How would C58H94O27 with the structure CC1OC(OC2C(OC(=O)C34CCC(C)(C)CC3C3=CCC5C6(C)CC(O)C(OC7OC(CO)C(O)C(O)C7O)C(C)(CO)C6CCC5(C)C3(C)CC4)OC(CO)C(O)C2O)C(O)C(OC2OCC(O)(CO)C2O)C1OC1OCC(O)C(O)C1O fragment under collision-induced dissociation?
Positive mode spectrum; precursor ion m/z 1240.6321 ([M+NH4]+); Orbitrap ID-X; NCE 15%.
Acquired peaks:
strong (>30%): 273.0970 279.1078 309.1177 453.3363 471.3475 489.3586 635.4141
